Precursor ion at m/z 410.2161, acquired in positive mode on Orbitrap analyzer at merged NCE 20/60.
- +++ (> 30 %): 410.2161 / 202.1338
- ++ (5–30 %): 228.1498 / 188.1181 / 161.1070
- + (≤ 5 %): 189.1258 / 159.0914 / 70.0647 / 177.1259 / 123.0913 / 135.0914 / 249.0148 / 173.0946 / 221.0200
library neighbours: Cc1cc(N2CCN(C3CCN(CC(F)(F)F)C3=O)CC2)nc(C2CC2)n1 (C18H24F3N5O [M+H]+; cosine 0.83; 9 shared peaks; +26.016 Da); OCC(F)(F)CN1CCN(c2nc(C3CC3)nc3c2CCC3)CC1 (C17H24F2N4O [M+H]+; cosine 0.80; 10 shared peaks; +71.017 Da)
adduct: [M+H]+
neutral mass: 409.2089
formula: C20H26F3N5O
precursor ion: C20H27F3N5O+
diagnostic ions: 70.0647 = pyrrolinium (proline/pyrrolidine immonium)
smiles: O=C1C(N2CCN(c3nc(C4CC4)nc4c3CCC4)CC2)CCN1CC(F)(F)F
